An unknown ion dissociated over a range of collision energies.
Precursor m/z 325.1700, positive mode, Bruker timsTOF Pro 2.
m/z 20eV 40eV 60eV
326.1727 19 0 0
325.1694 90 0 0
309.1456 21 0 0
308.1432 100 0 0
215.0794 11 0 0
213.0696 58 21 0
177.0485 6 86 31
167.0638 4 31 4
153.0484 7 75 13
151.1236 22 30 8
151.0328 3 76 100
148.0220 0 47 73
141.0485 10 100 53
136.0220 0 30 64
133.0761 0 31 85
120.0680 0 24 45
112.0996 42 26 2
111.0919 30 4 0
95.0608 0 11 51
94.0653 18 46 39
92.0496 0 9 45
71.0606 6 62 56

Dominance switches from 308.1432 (C15H22N3O2S+) to 151.0328 (C7H7N2S+) across the collision energy range.
1. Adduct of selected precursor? [M+H]+
2. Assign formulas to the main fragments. 308.1432 C15H22N3O2S+, 213.0696 C9H13N2O2S+, 167.0638 C8H11N2S+, 153.0484 C7H9N2S+, 151.1236 C9H15N2+, 151.0328 C7H7N2S+, 141.0485 C6H9N2S+, 133.0761 C8H9N2+
3. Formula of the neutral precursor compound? C15H24N4O2S
4. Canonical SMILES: Cn1cc(S(=O)(=O)N2CC3CCC3(N)C2)c(C2CCCC2)n1
